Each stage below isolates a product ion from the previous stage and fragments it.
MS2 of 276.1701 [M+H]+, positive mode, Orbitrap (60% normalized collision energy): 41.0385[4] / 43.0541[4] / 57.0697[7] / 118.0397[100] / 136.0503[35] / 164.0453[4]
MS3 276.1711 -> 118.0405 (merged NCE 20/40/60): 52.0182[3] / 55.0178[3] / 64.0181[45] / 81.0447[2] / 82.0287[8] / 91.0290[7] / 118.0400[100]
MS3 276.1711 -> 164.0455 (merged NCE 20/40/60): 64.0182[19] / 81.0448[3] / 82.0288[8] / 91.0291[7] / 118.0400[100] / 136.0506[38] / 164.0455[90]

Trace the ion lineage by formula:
C15H22N3O2+ -(C9H18O2)-> C6H4N3+
C15H22N3O2+ -(C8H16)-> C7H6N3O2+
1. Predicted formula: C15H21N3O2
2. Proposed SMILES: CCCCC(CC)COC(=O)c1ncnc2[nH]ccc12
